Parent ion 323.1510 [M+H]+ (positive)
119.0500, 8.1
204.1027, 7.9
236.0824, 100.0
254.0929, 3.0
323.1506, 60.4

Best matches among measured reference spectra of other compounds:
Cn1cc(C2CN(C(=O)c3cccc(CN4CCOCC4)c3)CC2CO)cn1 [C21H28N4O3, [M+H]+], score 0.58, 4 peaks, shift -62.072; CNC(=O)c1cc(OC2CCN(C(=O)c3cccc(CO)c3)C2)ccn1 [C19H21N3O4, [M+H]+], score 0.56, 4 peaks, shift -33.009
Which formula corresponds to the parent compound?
C18H18N4O2
Assign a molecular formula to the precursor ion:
C18H19N4O2+
What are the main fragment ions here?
236.0824 C14H10N3O+; 204.1027 C12H14NO2+; 119.0500 C8H7O+
2D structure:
N#Cc1cccnc1NCc1cccc(C(=O)N2CCOCC2)c1
Which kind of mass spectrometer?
Bruker timsTOF Pro 2
Energy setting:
20 eV
Collision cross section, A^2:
174.9
